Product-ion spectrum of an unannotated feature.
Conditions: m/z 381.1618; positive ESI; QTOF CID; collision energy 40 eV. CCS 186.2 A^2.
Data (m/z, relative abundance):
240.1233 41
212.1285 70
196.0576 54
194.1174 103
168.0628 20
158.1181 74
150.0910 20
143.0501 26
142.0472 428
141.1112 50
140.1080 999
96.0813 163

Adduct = [M+H]+
Formula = C19H22F2N2O4
Smiles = O=C(O)CCC1CCCN(C(=O)C2CC(=O)N(c3cc(F)cc(F)c3)C2)C1
